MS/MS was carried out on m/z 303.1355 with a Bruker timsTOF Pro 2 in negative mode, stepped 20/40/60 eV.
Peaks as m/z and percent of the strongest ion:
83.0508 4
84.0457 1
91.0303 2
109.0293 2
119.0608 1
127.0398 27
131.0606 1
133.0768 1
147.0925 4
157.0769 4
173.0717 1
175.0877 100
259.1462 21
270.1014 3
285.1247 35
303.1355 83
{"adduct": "[M-H]-", "neutral_mass": "304.1423", "precursor_ion": "C16H19N2O4-", "formula": "C16H20N2O4", "smiles": "CC(C)(CC(=O)Nc1cccc(N2CCCC2=O)c1)C(=O)O"}
